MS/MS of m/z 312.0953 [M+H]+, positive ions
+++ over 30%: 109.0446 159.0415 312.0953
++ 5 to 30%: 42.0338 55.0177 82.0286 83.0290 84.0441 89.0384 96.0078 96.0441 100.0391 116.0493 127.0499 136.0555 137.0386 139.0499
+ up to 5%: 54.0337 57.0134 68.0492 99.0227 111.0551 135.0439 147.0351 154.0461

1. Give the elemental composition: C14H12F3N3O2
2. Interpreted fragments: 159.0415 C8H6F3+; 139.0499 C6H7N2O2+; 136.0555 C8H7FN+; 116.0493 C8H6N+; 109.0446 C7H6F+; 89.0384 C7H5+; 42.0338 C2H4N+
3. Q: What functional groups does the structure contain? amide; methoxy; benzene ring; pyrimidine; trifluoromethyl
4. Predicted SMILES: C(=O)(NCc1ccccc1C(F)(F)F)c1cnc(OC)nc1
5. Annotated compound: 2-METHOXY-N-{[2-(TRIFLUOROMETHYL)PHENYL]METHYL}PYRIMIDINE-5-CARBOXAMIDE
6. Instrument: Orbitrap ID-X, MSn scans merged into one pseudo-MS2
7. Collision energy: NCE 20/40/45/60 merged
